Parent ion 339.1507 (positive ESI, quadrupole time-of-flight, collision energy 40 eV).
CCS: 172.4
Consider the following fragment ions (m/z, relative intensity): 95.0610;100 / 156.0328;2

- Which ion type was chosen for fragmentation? [M+H]+
- Molecular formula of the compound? C15H20ClFN6
- Any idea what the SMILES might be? CN(CC1CC(F)CN1Cc1ccnn1C)c1ncc(Cl)cn1
